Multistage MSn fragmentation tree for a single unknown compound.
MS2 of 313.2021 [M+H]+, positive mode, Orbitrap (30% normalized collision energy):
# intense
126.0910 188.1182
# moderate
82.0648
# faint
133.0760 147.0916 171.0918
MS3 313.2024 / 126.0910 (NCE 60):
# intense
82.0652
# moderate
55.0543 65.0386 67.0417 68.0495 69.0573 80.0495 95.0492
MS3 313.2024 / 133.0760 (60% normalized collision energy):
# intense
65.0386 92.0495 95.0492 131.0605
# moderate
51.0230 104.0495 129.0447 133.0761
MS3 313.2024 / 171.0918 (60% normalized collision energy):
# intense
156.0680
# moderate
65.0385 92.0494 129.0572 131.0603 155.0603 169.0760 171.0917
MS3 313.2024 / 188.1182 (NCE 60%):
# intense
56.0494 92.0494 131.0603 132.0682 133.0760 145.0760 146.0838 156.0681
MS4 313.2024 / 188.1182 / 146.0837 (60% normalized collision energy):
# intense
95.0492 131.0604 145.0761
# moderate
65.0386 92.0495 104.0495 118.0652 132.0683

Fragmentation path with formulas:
C18H25N4O+, minus C11H13N3 gives C7H12NO+
C18H25N4O+, minus C7H14N2O gives C11H11N2+
C18H25N4O+, minus C7H11NO gives C11H14N3+, minus C2H4N gives C9H10N2+
What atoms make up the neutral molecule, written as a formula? C18H24N4O. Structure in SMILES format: Cc1cc(C)n(-c2ccccc2NC(=O)CCC2CCNC2)n1.
